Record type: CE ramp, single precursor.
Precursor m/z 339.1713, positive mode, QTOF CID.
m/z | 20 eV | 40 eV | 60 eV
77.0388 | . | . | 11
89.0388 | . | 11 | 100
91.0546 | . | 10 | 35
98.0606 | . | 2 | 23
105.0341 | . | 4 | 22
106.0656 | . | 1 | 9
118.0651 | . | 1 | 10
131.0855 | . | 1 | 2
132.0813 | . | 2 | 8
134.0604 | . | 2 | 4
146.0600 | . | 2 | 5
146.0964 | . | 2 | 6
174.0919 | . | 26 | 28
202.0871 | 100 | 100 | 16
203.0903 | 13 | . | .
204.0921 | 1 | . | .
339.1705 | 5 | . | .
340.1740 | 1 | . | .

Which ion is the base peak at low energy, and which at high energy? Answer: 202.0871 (C12H12NO2+) and 89.0388 (C7H5+), respectively.
Q: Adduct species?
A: [M+H]+
Q: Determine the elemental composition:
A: C20H22N2O3
Q: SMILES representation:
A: COc1ccc(C)cc1NC(=O)c1ccc(CN2CCCC2=O)cc1
Q: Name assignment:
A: N-(2-methoxy-5-methylphenyl)-4-[(2-oxopyrrolidin-1-yl)methyl]benzamide
